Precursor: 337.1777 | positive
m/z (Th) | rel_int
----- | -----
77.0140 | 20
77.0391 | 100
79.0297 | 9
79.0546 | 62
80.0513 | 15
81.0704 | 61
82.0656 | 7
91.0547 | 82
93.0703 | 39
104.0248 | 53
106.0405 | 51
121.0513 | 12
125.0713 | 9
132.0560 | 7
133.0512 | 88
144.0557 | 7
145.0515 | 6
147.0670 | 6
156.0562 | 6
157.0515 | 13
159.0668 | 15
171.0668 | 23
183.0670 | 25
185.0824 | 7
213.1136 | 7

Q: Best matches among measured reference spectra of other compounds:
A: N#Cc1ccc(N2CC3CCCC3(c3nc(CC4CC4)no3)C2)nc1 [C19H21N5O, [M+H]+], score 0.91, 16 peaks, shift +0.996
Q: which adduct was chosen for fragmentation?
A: [M+H]+
Q: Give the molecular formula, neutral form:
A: C18H20N6O
Q: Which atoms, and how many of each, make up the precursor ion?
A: C18H21N6O+
Q: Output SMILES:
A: N#Cc1cnc(N2CC3CCCC3(c3nc(CC4CC4)no3)C2)cn1
Q: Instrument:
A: Bruker timsTOF Pro 2
Q: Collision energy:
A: 60 eV
Q: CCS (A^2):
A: 182.8
